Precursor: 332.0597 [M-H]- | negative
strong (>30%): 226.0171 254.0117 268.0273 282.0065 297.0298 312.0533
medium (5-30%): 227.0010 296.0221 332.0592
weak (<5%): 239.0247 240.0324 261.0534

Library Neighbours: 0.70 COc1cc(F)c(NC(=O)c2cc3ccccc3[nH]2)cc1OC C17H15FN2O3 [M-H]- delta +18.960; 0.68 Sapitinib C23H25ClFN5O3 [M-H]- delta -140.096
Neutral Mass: 333.0680
Candidate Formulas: C9H21ClN3O4PS (-2.7 ppm), C11H18F3NO3S2 (-3.1 ppm), C16H13ClFN3O2 (-3.2 ppm); 41 CHNOPSFCl formulas within 5 ppm
Formula: C16H13ClFN3O2
Neutral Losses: FH (hydrogen fluoride) to 312.0533
Class: Organoheterocyclic compounds > Diazanaphthalenes > Benzodiazines
Smiles: COc1cc2ncnc(Nc3ccc(Cl)cc3F)c2cc1OC
Instrument: Orbitrap ID-X
Collision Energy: stepped or merged NCE 20/30/60
